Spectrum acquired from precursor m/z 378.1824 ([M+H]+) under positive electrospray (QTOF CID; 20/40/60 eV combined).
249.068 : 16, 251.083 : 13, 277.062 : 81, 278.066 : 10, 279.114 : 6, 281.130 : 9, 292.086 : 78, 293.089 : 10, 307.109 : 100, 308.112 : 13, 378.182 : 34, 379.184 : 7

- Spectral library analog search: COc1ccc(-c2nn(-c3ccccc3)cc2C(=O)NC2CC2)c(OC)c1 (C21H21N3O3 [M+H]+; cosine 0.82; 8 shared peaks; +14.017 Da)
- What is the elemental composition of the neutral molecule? C22H23N3O3
- Which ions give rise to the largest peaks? 307.109 C18H15N2O3+, 251.083 C15H11N2O2+, 249.068 C15H9N2O2+
- In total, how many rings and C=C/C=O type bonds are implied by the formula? 13
- Structure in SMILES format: COc1ccc(OC)c(-c2nn(-c3ccccc3)cc2C(=O)NCC2CC2)c1
